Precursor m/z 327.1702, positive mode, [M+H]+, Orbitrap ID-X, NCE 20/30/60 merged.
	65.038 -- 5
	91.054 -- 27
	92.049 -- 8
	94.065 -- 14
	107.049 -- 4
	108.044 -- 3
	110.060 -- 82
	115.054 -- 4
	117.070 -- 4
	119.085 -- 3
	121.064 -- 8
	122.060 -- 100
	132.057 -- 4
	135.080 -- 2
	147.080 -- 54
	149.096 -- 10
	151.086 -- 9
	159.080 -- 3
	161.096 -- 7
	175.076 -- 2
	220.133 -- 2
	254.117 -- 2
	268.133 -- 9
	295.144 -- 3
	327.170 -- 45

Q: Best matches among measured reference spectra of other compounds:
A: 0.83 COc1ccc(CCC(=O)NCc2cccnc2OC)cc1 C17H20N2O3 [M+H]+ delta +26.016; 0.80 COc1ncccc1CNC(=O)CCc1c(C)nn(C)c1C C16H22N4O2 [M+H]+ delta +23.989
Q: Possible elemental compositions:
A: C19H22N2O3 (-0.4 ppm), C9H20F2N8O3 (+0.9 ppm), C12H28ClN4O2P (-2.8 ppm), C16H23FN2O4 (-3.9 ppm), C12H19FN8O2 (+4.4 ppm); 18 CHNOPSFCl formulas within 5 ppm
Q: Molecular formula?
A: C19H22N2O3
Q: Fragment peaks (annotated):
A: 151.086 C8H11N2O+; 149.096 C10H13O+; 147.080 C10H11O+; 122.060 C7H8NO+; 121.064 C8H9O+; 110.060 C6H8NO+; 94.065 C6H8N+; 91.054 C7H7+
Q: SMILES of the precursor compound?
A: COc1ccc(C2(C(=O)N(C)Cc3cccnc3OC)CC2)cc1
Q: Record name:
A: 1-(4-METHOXYPHENYL)-N-[(2-METHOXYPYRIDIN-3-YL)METHYL]-N-METHYLCYCLOPROPANE-1-CARBOXAMIDE
